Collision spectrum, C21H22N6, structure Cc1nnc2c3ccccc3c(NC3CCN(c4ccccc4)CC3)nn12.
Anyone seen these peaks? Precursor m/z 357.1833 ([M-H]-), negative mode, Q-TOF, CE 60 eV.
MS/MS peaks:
high [>30%] at m/z 183.0682 102.0360.
mid [5-30%] at m/z 224.0954 208.0621 182.0620 181.0643 180.0567 171.0677 155.0596 155.0468 140.0370 114.0340.
low [<5%] at m/z 141.0451 113.0271.
